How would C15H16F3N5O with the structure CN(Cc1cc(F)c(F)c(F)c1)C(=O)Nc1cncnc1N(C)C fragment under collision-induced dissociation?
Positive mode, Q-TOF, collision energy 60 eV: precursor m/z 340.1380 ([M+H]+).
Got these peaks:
#m/z, rel. int.
83.0608, 0.08
109.0276, 0.06
111.0556, 0.21
121.0515, 0.08
122.0352, 0.15
124.0509, 0.23
138.0666, 0.18
165.0775, 1.00
